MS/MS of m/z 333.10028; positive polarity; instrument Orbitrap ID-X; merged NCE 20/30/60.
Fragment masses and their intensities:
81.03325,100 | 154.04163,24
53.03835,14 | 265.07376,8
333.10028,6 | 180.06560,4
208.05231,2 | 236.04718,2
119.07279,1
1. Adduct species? [M+H]+
2. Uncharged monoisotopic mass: 332.0928
3. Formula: C17H17ClN2O3
4. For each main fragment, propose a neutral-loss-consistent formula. 265.07376 C13H14ClN2O2+; 180.06560 C9H10NO3+; 154.04163 C8H9ClN+; 81.03325 C5H5O+; 53.03835 C4H5+
5. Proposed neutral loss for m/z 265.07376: C4H4O
6. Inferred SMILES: Cc1ccc(N2CC(C(=O)NCc3ccco3)CC2=O)cc1Cl
7. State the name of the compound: 1-(3-chloro-4-methylphenyl)-N-(furan-2-ylmethyl)-5-oxopyrrolidine-3-carboxamide
